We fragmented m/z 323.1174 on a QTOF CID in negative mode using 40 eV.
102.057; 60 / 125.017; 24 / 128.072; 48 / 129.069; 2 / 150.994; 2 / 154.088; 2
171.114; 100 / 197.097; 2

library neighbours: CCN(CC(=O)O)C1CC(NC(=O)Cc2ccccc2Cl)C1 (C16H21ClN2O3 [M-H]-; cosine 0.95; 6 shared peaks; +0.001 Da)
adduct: [M-H]-
candidate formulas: C16H21ClN2O3 (+1.9 ppm), C10H22ClN6O2P (+5.1 ppm), C19H17FN2O2 (-8.4 ppm), C13H25ClN2O3S (-8.5 ppm); 49 CHNOPSFCl formulas within 10 ppm
formula: C16H21ClN2O3
smiles: CCN(CC(=O)O)C1CC(NC(=O)Cc2cccc(Cl)c2)C1
